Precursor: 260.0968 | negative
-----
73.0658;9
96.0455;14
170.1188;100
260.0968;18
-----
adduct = [M-H]-
formula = C11H19NO4S
rdbe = 3
smiles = CC(C)(C)OC(=O)N1CSC(C)(C)C1C(=O)O
name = (R)-3-(tert-Butoxycarbonyl)-5,5-dimethylthiazolidine-4-carboxylic acid
instrument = Orbitrap ID-X
collision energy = NCE 20%
